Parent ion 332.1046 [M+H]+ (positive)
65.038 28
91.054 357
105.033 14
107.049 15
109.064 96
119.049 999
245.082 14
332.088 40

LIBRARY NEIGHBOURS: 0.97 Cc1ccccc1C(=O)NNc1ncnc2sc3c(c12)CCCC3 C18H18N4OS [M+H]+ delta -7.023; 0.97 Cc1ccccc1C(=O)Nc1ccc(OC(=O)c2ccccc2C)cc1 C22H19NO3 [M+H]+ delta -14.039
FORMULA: C18H18ClNO3
PRECURSOR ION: C18H19ClNO3+
FRAGMENTS: 119.049 C8H7O+; 109.064 C7H9O+; 91.054 C7H7+
RDBE: 10
SMILES: Cc1ccccc1C(=O)OCC(=O)NCCc1ccc(Cl)cc1
INSTRUMENT: Orbitrap ID-X
COLLISION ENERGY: stepped or merged NCE 15/20/60
